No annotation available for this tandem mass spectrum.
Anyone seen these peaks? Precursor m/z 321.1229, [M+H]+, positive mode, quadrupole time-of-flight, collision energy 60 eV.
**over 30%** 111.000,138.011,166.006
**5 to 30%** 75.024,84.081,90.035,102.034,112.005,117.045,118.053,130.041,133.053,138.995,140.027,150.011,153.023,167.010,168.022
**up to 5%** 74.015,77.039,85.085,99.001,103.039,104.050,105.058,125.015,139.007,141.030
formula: C14H17ClN6O
smiles: Cn1nnnc1CNc1ccc(Cl)cc1C(=O)N1CCCC1
